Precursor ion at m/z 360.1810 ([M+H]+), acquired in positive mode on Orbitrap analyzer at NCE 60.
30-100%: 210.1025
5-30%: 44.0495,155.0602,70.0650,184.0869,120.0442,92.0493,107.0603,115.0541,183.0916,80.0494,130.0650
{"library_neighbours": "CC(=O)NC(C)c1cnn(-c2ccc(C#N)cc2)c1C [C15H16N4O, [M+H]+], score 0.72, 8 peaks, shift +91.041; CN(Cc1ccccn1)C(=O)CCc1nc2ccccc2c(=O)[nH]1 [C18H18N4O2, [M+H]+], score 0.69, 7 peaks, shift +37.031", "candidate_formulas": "C21H21N5O (-2.5 ppm), C13H23ClFN9 (-3.3 ppm), C18H30FNOS2 (-4.3 ppm), C15H25F4NO4 (+4.9 ppm); 24 CHNOPSFCl formulas within 5 ppm", "formula": "C21H21N5O", "groups": "amide, benzene ring, pyridine", "smiles": "CN(C(=O)Cc1cccnc1)C1CN(c2ccc(-c3ccccc3)nn2)C1"}
